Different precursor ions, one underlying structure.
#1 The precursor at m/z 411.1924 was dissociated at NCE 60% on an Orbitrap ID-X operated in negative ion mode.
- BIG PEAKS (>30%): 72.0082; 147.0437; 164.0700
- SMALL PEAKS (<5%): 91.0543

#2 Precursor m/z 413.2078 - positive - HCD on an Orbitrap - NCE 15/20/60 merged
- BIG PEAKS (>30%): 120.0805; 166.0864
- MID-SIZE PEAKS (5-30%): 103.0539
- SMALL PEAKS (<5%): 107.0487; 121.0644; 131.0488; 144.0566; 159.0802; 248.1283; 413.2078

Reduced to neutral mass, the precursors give 412.1997 from 411.1924 as [M-H]-, 412.2005 from 413.2078 as [M+H]+.
Give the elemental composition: C23H28N2O5. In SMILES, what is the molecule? COc1ccc(C2(CNC(=O)NC(Cc3ccccc3)C(=O)O)CCOCC2)cc1.
